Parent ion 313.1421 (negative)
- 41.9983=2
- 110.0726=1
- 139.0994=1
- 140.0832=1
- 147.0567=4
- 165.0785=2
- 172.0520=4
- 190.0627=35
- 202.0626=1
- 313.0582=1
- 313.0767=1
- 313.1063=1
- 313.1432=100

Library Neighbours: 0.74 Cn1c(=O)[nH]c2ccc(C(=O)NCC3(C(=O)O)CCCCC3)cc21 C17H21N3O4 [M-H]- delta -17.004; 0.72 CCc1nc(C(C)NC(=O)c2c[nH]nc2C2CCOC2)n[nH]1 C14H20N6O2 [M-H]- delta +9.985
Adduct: [M-H]-
Candidate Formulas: C12H27O7P (-0.2 ppm), C15H18N6O2 (+0.8 ppm), C9H24Cl2N8 (-2.3 ppm), C12H19FN6O3 (-2.8 ppm), C13H23N4O3P (-4.5 ppm); 19 CHNOPSFCl formulas within 5 ppm
Formula: C15H18N6O2
Fragments: 190.0627 C9H8N3O2-, 172.0520 C9H6N3O-, 147.0567 C8H7N2O-
Smiles: CC(C)c1n[nH]c(CNC(=O)c2ccc3[nH]c(=O)n(C)c3c2)n1
Instrument: Orbitrap ID-X
Collision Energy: 20% (normalized)
